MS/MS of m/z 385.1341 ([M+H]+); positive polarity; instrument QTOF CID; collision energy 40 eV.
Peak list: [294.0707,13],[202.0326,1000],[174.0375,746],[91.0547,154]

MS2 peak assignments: 202.0326 C11H8NOS+; 174.0375 C10H8NS+; 91.0547 C7H7+
Proposed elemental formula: C19H20N4O3S
Calc. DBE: 12
Proposed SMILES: COC1CC(c2nnc(C)o2)N(C(=O)c2cnc(Cc3ccccc3)s2)C1
